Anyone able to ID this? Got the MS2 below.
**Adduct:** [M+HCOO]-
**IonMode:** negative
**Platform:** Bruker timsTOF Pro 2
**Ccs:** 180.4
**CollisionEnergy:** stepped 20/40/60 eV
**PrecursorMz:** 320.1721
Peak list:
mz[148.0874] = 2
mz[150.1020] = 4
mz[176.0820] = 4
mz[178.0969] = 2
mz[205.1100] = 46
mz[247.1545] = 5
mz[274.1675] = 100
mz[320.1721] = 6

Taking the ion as [M+HCOO]-, the neutral mass is 320.1721 - 44.9982 = 275.1739 Da.
Searched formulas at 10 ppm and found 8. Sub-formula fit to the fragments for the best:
C14H29NS2 -0.9 ppm, 93%
C14H21N5O -2.6 ppm, 100%
C12H26N3O2P -8.6 ppm, 96%
Top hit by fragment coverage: C14H21N5O [-2.6 ppm, RDBE 7]
Fragment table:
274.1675 C14H20N5O-, loss of formic acid from the adduct (CH2O2)
247.1545 C13H19N4O-, loss of C2H3NO2
205.1100 C10H13N4O-, loss of C5H9NO2
176.0820 C9H10N3O-, loss of C6H12N2O2
150.1020 C8H12N3-, loss of C7H10N2O3
Putative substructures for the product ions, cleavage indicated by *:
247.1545 *C(C)(C)CNC(=O)NCC1CCc2nccn2C1
205.1100 *CNC(=O)NCC1CCc2nccn2C1
176.0820 *C(=O)NCC1CCc2nccn2C1
150.1020 *NCC1CCc2nccn2C1
ID: CC(C)(C#N)CNC(=O)NCC1CCc2nccn2C1  FORMULA: C14H21N5O
